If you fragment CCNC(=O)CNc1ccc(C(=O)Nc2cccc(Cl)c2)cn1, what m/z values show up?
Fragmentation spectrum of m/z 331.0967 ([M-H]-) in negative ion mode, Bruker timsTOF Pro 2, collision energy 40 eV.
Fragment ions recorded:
107.0603 = 21 "C6H7N2-", 126.0120 = 60 "C6H5ClN-", 151.9913 = 16 "C7H3ClNO-", 244.0294 = 100 "C12H7ClN3O-", 258.0426 = 22 "C13H9ClN3O-", 274.0713 = 16
